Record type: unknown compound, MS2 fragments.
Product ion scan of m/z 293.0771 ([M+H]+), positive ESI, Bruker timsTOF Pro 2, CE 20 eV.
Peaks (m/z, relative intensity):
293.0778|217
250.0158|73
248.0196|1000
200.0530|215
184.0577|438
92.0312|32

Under [M+H]+, neutral M equals 293.0771 - 1.0073 = 292.0698 Da.
Considering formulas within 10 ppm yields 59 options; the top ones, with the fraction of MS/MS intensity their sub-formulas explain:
C9H8F4N6O +0.9 ppm, 96%
C11H12ClF3N4 -1.5 ppm, 96%
C11H14F2N2O3S +1.7 ppm, 96%
No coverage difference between C11H14F2N2O3S and C9H8F4N6O was observed; formula = C11H14F2N2O3S (+1.7 ppm, RDBE 5).
Annotated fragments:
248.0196 C9H8F2NO3S+, loss of dimethylamine or ethylamine (C2H7N)
184.0577 C9H8F2NO+, loss of C2H7NO2S
92.0312 C3H4F2N+, loss of C8H11NO3S
Substructure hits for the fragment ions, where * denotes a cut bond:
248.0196 *S(=O)(=O)c1ccc(N(C)C(=O)C(F)F)cc1
184.0577 *c1ccc(N(C)C(=O)C(F)F)cc1
So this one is N-[4-(dimethylsulfamoyl)phenyl]-2,2-difluoro-N-methylacetamide, C11H14F2N2O3S, with SMILES CN(C(=O)C(F)F)c1ccc(S(=O)(=O)N(C)C)cc1.
